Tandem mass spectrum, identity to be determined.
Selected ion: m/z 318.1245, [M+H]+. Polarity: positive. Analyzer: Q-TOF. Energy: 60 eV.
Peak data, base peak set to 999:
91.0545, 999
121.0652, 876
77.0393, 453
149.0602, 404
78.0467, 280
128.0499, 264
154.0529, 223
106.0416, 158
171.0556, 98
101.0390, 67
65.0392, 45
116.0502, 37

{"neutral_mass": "317.1164", "precursor_ion": "C19H16N3O2+", "fragments": "171.0556 C10H7N2O+; 154.0529 C10H6N2+; 128.0499 C9H6N+; 121.0652 C8H9O+; 101.0390 C8H5+; 91.0545 C7H7+; 78.0467 C6H6+; 77.0393 C6H5+", "diagnostic_ions": "77.0393 = phenyl", "formula": "C19H15N3O2", "rdbe": "14", "groups": "methoxy, benzene ring, pyridine", "smiles": "COc1ccc(-c2nc(-c3nccc4ccccc34)no2)c(C)c1"}
